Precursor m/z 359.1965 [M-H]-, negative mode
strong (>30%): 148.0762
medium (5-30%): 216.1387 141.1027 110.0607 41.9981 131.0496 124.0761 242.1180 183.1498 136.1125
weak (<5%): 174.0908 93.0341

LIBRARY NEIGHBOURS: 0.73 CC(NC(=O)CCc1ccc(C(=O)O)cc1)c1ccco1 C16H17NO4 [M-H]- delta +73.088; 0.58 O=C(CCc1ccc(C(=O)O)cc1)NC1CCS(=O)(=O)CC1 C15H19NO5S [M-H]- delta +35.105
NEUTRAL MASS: 360.2049
FORMULA: C20H28N2O4
FRAGMENTS: 216.1387 C14H18NO-, 148.0762 C9H10NO-, 141.1027 C7H13N2O-
DIAGNOSTIC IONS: 41.9981 = cyanate
SMILES: CC(C)N(C)C(=O)C1CCN(C(=O)CCc2ccc(C(=O)O)cc2)CC1
INSTRUMENT: Orbitrap ID-X
COLLISION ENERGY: 45% (normalized)
